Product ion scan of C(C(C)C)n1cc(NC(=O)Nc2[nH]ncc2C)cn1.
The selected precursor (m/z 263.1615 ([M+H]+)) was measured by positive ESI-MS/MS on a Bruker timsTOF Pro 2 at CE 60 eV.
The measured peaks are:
- major, > 30 %: 81.0456 [C4H5N2+]; 84.0563 [C3H6N3+]; 96.0565 [C4H6N3+]; 98.0722 [C4H8N3+]; 110.0356 [C4H4N3O+]; 124.0515 [C5H6N3O+]
- moderate, 5–30 %: 69.0091; 82.0537 [C4H6N2+]; 83.0247; 83.0489; 97.0407; 109.0287 [C4H3N3O+]
- minor, ≤ 5 %: 69.0458 [C3H5N2+]; 79.0293 [C4H3N2+]; 82.0408 [C3H4N3+]; 94.0411 [C4H4N3+]; 106.0410 [C5H4N3+]; 140.1199 [C7H14N3+]
